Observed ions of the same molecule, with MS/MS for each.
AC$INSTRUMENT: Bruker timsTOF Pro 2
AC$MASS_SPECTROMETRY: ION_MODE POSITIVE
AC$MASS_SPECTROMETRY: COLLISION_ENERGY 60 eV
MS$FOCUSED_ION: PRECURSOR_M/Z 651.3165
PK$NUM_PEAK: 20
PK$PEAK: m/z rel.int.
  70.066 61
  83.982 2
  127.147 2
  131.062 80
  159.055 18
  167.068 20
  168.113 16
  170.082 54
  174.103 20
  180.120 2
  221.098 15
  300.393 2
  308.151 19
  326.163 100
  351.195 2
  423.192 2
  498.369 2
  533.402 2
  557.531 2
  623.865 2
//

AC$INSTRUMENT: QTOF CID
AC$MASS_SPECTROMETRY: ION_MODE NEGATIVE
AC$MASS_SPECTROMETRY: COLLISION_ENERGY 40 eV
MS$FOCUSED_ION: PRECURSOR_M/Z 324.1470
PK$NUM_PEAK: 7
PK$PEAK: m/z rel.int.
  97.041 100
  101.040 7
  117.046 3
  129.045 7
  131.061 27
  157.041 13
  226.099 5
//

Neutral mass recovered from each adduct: 325.1546 from 651.3165 as [2M+H]+; 325.1543 from 324.1470 as [M-H]-.
Q: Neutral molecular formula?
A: C17H19N5O2
Q: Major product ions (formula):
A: from the [M-H]- precursor, 226.099 C13H12N3O-; 157.041 C9H5N2O-; 131.061 C8H7N2-; 129.045 C8H5N2-; 97.041 C4H5N2O-
Q: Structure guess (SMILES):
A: CCc1nc(C2CCCN2C(=O)Cc2n[nH]c3ccccc23)no1
Q: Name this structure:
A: 1-[2-(5-ethyl-1,2,4-oxadiazol-3-yl)pyrrolidin-1-yl]-2-(1H-indazol-3-yl)ethan-1-one
